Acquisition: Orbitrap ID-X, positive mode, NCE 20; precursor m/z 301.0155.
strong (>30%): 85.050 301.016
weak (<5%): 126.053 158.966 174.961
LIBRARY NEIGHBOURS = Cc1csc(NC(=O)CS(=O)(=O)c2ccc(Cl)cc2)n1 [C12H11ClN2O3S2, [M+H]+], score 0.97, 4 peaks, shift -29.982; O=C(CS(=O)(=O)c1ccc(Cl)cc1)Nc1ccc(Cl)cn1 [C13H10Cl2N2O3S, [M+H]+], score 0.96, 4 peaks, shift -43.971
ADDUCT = [M+H]+
NEUTRAL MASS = 300.0084
FORMULA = C10H9ClN4O3S
FRAGMENTS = 174.961 C6H4ClO2S+; 85.050 C2H5N4+
SMILES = O=C(CS(=O)(=O)c1ccc(Cl)cc1)Nc1ncn[nH]1
